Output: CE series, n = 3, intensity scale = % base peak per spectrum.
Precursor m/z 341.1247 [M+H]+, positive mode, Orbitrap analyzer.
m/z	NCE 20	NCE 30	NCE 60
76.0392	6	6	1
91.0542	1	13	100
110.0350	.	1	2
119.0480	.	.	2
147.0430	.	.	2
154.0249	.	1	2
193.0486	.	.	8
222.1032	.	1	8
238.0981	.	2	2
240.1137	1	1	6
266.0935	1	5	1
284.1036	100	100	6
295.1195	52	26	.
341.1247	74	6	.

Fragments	295.1195 C16H15N4O2+; 91.0542 C7H7+
Formula	C17H16N4O4
Name	Enarodustat
Smiles	n12[nH]cnc1c(C(=O)NCC(=O)O)c(=O)cc2CCc1ccccc1
